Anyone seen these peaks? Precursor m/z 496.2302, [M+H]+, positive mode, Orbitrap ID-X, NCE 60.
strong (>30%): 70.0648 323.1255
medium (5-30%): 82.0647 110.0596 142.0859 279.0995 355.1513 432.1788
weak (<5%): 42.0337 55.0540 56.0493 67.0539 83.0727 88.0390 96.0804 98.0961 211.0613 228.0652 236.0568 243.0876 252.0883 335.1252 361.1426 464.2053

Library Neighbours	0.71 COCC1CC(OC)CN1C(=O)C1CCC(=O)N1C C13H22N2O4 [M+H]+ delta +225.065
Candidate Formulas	C24H29N7O5 (-0.2 ppm), C25H30FN7OS (+2.6 ppm), C18H38N7O3PS2 (+2.8 ppm), C26H38ClNO4S (+3.9 ppm), C29H32ClF2N3 (-4.8 ppm); 113 CHNOPSFCl formulas within 5 ppm
Formula	C24H29N7O5
Fragments	432.1788 C22H22N7O3+; 355.1513 C17H19N6O3+; 323.1255 C16H15N6O2+; 279.0995 C14H11N6O+; 142.0859 C7H12NO2+; 110.0596 C6H8NO+; 82.0647 C5H8N+; 70.0648 C4H8N+
Class	Benzene and substituted derivatives / Phenylcarbamic acid esters
Smiles	COC(=O)Nc1ccc(-c2nc(N3CCOCC3)c3cnn(C4CCN(C(=O)OC)CC4)c3n2)cc1
